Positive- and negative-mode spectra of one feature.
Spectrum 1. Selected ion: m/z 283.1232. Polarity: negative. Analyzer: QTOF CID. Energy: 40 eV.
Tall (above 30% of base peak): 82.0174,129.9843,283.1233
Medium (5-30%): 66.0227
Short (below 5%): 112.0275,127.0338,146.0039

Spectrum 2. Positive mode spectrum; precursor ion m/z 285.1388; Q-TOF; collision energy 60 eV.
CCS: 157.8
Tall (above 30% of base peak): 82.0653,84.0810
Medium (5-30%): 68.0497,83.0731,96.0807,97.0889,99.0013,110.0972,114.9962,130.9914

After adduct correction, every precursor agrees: 284.1305 from 283.1232 as [M-H]-, 284.1315 from 285.1388 as [M+H]+.
formula: C12H20N4O2S
fragments: from the [M+H]+ precursor, 130.9914 C3H3N2O2S+, 110.0972 C7H12N+, 84.0810 C5H10N+, 83.0731 C5H9N+, 82.0653 C5H8N+
smiles: O=S(=O)(c1ncc[nH]1)N1CCCC1CN1CCCC1
